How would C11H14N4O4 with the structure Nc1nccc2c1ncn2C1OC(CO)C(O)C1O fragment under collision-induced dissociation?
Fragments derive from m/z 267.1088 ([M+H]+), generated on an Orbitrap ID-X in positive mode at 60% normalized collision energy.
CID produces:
135.066 100
136.050 5
